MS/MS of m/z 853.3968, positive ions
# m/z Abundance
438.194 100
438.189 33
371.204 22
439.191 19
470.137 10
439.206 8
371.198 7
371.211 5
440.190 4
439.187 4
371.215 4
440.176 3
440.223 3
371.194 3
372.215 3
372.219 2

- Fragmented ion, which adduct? [2M+Na]+
- Calculate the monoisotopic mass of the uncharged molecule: 415.2042
- Empirical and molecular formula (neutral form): C21H29N5O2S
- Which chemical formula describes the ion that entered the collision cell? C42H58N10NaO4S2+
- Instrument: Bruker timsTOF Pro 2
- CE: 40 eV
- Collision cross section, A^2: 288.2
